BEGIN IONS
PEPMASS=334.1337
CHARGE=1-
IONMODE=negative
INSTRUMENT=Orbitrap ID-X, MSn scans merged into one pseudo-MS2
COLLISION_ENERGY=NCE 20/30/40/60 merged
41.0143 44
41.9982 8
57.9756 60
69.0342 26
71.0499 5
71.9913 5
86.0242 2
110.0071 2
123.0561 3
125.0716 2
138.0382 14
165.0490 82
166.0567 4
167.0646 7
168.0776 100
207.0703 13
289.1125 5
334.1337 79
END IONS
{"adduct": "[M-H]-", "formula": "C15H21N5O2S", "fragments": "207.0703 C9H11N4S-; 69.0342 C4H5O-; 41.9982 CNO-", "smiles": "NC(=O)C1(O)CCN(c2nn3cc(C4CCCC4)nc3s2)CC1"}
